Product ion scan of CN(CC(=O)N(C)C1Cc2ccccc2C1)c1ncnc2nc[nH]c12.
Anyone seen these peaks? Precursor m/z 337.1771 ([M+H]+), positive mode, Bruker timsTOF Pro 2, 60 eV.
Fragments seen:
LARGE: 135.067,162.078
MEDIUM: 94.041,119.036,121.052,133.052,134.059,148.063
CCS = 184.6
